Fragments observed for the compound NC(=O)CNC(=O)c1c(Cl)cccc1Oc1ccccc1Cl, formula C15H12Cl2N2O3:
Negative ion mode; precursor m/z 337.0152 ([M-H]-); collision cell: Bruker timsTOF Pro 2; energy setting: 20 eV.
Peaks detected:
```
126.9962 / 22% "C6H4ClO-"
151.9902 / 35% "C7H3ClNO-"
170.0014 / 100% "C7H5ClNO2-"
184.0165 / 3% "C8H7ClNO2-"
294.0074 / 8% "C14H10Cl2NO2-"
337.0169 / 38% "C15H11Cl2N2O3-"
```
CCS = 165.5
